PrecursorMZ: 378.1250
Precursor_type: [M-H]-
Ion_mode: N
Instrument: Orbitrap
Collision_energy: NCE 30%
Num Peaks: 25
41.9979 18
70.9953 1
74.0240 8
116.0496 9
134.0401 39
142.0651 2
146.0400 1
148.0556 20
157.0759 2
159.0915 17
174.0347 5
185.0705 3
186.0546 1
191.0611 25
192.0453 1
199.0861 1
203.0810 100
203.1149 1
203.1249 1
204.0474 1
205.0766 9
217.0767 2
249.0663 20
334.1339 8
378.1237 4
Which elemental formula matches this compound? C21H18FN3O3
Predicted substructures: carboxylic acid; amide; benzene ring; indole; aryl fluoride
Please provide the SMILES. O=C(Cn1ccc2ccc(F)cc21)NC(Cc1c[nH]c2ccccc12)C(=O)O
